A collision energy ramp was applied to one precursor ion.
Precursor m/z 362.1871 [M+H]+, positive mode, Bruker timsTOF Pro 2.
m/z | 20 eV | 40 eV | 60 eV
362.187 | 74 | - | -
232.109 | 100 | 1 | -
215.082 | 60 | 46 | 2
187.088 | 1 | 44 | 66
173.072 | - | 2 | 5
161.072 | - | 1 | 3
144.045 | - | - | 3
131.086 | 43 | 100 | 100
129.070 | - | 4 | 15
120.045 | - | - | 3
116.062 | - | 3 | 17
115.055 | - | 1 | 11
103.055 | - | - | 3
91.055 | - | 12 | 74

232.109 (C12H14N3O2+) is most intense at low collision energy but is overtaken by 131.086 (C10H11+) at high collision energy.
FRAGMENTS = 232.109 C12H14N3O2+, 215.082 C12H11N2O2+, 187.088 C11H11N2O+, 131.086 C10H11+, 129.070 C10H9+, 116.062 C9H8+, 115.055 C9H7+, 91.055 C7H7+
FORMULA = C22H23N3O2
SMILES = O=C(CCCc1nc2ccccc2c(=O)[nH]1)NC1CCCc2ccccc21
